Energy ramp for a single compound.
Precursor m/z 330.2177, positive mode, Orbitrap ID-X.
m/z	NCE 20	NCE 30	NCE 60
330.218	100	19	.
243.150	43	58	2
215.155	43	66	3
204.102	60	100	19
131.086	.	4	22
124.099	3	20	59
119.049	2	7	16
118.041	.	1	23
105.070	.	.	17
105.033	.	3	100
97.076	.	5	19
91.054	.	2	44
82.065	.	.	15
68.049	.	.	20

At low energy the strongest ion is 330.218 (C19H28N3O2+), but at high energy 105.033 (C7H5O+) outgrows it.
How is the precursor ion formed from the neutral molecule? [M+H]+. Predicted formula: C19H27N3O2. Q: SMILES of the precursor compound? O=C(c1ccc(CN2CCOCC2)cc1)N1CCN(C2CC2)CC1. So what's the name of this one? Bavisant.
